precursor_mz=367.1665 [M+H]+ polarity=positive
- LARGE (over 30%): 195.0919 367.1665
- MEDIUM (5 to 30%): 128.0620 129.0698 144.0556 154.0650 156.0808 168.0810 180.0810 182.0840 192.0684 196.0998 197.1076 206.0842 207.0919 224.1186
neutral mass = 366.1593
formula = C22H18N6
groups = aniline nitrogen, nitrile, benzene ring, pyrimidine
smiles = Cc1cc(C=CC#N)cc(C)c1Nc1ccnc(Nc2ccc(C#N)cc2)n1
name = Rilpivirine
instrument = Orbitrap ID-X
collision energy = NCE 20/60 merged
